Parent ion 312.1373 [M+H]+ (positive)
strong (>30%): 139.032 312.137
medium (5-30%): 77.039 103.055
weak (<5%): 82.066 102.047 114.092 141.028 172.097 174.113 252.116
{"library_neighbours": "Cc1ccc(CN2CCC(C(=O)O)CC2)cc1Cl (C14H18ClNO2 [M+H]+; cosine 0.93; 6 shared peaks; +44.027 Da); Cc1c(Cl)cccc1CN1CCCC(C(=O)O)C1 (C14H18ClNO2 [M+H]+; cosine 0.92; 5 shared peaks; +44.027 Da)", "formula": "C16H22ClNO3", "precursor_ion": "C16H23ClNO3+", "groups": "ester; alcohol; methoxy; tertiary amine; benzene ring; piperidine; aryl chloride", "smiles": "COC(=O)C(O)C1CCN(Cc2ccc(C)c(Cl)c2)CC1", "instrument": "Bruker timsTOF Pro 2", "collision_energy": "stepped 20/40/60 eV"}
